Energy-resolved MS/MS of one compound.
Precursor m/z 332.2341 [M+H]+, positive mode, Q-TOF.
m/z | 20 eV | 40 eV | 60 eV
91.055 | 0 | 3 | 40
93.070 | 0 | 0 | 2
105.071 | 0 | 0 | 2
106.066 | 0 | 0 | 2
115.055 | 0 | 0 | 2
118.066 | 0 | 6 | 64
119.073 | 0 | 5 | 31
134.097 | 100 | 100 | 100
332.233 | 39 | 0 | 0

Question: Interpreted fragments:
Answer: 134.097 C9H12N+, 119.073 C8H9N+, 118.066 C8H8N+, 91.055 C7H7+
Question: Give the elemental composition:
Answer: C19H29N3O2
Question: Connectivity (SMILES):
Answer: COC1CC(C(=O)N2CCCC2)N(Cc2ccccc2N(C)C)C1
